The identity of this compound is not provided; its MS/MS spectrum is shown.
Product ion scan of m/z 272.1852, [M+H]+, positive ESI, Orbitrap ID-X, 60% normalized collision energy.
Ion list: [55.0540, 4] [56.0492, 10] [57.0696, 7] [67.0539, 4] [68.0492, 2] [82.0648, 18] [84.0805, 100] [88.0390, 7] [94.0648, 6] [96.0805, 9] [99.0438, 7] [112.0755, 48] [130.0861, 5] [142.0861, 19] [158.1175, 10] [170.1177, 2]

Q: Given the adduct [M+H]+, what is the neutral mass? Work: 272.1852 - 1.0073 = 271.1779 Da.
Searched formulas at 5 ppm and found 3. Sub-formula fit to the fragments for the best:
C14H25NO4 -1.6 ppm, 100%
C15H26FNS +3.4 ppm, 62%
C7H22FN7O3 +4.1 ppm, 3%
C14H25NO4 explains m/z 112.0755 as C6H10NO+, a fragment for which C15H26FNS has no subformula.
Fragments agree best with C14H25NO4, which has 3 rings plus double bonds and a -1.6 ppm error.
Breaking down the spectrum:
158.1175 C8H16NO2+, loss of C6H10O2
142.0861 C7H12NO2+, loss of C7H14O2
112.0755 C6H10NO+, loss of C8H16O3
96.0805 C6H10N+, loss of C8H16O4
84.0805 C5H10N+, loss of C9H16O4; tetrahydropyridinium (piperidine type)
82.0648 C5H8N+, loss of C9H18O4
56.0492 C3H6N+, loss of C11H20O4
The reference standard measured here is Ethyl 1-(2-butan-2-yloxyacetyl)piperidine-4-carboxylate, C14H25NO4, CCOC(=O)C1CCN(C(=O)COC(C)CC)CC1.
